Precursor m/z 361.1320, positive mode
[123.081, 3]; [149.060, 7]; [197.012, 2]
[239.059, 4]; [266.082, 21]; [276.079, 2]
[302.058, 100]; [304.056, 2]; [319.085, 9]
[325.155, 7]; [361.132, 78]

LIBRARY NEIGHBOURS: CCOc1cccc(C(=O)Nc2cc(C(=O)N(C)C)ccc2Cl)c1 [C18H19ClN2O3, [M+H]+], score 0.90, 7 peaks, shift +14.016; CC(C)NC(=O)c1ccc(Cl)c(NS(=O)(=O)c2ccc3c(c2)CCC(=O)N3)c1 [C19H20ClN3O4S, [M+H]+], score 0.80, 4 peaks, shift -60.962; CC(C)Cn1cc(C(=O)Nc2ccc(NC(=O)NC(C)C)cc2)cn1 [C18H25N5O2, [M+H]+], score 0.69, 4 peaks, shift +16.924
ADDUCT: [M+H]+
NEUTRAL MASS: 360.1241
CANDIDATE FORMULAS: C11H21N8O2PS (+0.4 ppm), C19H21ClN2O3 (+1.8 ppm), C15H22F2N4S2 (-1.9 ppm), C11H26Cl2N6OS (-5.2 ppm), C10H22F2N6O2S2 (+9.3 ppm); 99 CHNOPSFCl formulas within 10 ppm
FORMULA: C19H21ClN2O3
FRAGMENTS: 325.155 C19H21N2O3+; 319.085 C16H16ClN2O3+; 302.058 C16H13ClNO3+; 266.082 C16H12NO3+; 149.060 C9H9O2+
GROUPS: amide, methoxy, benzene ring, aryl chloride
SMILES: c1cc(C)c(OC)cc1C(=O)Nc1cc(C(=O)NC(C)C)ccc1Cl
INSTRUMENT: Bruker timsTOF Pro 2
COLLISION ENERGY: 20 eV
CCS: 195.7
